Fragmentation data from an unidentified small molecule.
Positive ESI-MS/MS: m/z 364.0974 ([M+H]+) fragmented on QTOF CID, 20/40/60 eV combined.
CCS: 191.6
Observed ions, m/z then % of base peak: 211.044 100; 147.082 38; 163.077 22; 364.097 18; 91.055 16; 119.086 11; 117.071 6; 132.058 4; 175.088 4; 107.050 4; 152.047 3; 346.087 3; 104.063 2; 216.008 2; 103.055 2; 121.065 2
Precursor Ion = C16H18N3O5S+
Formula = C16H17N3O5S
Rdbe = 10
Groups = carboxylic acid, sulfonamide, benzene ring, pyrimidine
Name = 2-[(2,2-dimethyl-2,3-dihydro-1-benzofuran-5-sulfonamido)methyl]pyrimidine-5-carboxylic acid
Smiles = CC1(C)Cc2cc(S(=O)(=O)NCc3ncc(C(=O)O)cn3)ccc2O1
